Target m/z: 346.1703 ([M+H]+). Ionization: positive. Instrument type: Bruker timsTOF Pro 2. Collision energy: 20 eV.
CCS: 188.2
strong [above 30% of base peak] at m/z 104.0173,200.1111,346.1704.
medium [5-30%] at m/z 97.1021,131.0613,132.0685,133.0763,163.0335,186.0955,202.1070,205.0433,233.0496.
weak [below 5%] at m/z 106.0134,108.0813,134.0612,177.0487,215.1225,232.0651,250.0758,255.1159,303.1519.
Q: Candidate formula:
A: C17H23N5OS
Q: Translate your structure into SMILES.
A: CC1CCCCC1NC(=O)CSCc1nnnn1-c1ccccc1
Q: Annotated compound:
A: N-(2-methylcyclohexyl)-2-{[(1-phenyl-1H-1,2,3,4-tetrazol-5-yl)methyl]sulfanyl}acetamide
